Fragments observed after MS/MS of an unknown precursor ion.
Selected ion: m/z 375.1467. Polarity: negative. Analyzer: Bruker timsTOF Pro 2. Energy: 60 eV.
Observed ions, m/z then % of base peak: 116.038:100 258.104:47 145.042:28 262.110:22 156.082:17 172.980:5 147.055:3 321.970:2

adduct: [M-H]-
formula: C21H20N4O3
groups: amide, lactam, benzene ring, morpholine, pyrazole
smiles: O=C1COCC(CC2CN(C(=O)c3ccc4[nH]ncc4c3)c3ccccc32)N1
